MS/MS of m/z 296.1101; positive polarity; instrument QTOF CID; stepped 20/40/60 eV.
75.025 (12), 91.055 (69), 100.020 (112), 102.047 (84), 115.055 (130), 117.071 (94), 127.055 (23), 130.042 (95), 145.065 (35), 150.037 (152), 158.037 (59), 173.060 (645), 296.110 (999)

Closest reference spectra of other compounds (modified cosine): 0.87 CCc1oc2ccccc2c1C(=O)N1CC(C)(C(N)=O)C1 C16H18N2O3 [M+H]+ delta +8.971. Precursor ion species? [M+H]+. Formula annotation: C15H15F2NO3. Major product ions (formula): 150.037 C5H6F2NO2+, 145.065 C10H9O+, 102.047 C8H6+, 91.055 C7H7+. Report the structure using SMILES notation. CCc1oc2ccccc2c1C(=O)N1CC(O)(C(F)F)C1.
